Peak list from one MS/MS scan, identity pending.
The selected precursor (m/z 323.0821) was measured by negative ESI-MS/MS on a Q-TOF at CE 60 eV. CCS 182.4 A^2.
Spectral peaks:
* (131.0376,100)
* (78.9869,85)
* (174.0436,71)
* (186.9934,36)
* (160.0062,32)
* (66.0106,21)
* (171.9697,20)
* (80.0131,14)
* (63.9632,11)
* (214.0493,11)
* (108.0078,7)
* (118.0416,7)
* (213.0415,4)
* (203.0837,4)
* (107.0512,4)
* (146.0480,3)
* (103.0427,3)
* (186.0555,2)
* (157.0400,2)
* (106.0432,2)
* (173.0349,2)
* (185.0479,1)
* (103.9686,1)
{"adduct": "[M-H]-", "formula": "C13H16N4O4S", "smiles": "CCOc1ccc(C(=O)Nc2nnc(S(C)(=O)=O)[nH]2)cc1C"}
